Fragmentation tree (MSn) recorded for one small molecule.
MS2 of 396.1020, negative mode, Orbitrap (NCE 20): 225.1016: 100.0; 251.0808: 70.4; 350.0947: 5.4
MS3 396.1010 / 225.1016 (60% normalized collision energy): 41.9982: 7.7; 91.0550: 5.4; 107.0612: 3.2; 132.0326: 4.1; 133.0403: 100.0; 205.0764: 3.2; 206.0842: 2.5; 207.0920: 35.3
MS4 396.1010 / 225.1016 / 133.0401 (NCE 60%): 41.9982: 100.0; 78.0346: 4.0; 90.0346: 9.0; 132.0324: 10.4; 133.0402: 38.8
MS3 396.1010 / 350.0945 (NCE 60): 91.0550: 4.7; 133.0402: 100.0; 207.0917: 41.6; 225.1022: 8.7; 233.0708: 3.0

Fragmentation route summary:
C20H18N3O4S-, minus C6H5NO3S gives C14H13N2O-, minus C7H8 gives C7H5N2O-
C20H18N3O4S-, minus CH2O2 gives C19H16N3O2S-
Adduct: [M+HCOO]-
Formula: C19H17N3O2S
Smiles: Cc1ccccc1C(=O)Nc1ccccc1NC(=O)Nc1cccs1
